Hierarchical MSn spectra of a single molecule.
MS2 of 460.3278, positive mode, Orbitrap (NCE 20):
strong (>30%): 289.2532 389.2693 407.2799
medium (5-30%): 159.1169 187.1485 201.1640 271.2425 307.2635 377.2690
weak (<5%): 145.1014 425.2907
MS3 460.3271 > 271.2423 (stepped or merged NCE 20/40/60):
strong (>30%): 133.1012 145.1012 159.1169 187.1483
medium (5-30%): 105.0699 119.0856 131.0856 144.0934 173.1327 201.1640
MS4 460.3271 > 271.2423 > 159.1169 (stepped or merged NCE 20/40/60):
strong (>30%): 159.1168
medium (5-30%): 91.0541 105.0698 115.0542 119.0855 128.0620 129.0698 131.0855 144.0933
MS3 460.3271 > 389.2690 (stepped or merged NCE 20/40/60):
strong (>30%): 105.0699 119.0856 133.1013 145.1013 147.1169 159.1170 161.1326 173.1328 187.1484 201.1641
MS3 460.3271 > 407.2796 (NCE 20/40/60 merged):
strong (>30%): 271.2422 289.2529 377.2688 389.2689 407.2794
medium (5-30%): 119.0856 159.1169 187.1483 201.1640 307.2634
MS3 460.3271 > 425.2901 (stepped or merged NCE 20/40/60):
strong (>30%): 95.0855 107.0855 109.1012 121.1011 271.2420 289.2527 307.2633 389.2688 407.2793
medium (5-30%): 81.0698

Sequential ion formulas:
C24H46NO7+ -(C4H15NO7)-> C20H31+ -(C8H16)-> C12H15+
C24H46NO7+ -(H9NO3)-> C24H37O4+
C24H46NO7+ -(H7NO2)-> C24H39O5+
C24H46NO7+ -(H5NO)-> C24H41O6+
Which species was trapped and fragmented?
[M+NH4]+
Elemental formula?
C24H42O7
Structure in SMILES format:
CC(CCOC(=O)CCC(=O)O)CCC1(C)C(C)CCC2(C)C1CC(O)C(O)C2(C)O
